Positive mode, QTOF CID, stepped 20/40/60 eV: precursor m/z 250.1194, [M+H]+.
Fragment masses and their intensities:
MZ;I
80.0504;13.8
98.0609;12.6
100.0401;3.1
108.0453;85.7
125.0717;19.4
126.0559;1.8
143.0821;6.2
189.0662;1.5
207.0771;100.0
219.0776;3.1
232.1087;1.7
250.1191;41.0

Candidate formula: C12H15N3O3
Canonical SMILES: C1C(C(=O)NCc2ncccc2O)CC(=O)N1C
